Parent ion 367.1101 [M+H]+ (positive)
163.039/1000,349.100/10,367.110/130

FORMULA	C20H18N2O3S
SMILES	c1(-c2ccc(C)cc2C)csc(NC(=O)c2ccc3c(c2)OCCO3)n1
INSTRUMENT	Orbitrap ID-X
COLLISION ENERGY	30% (normalized)
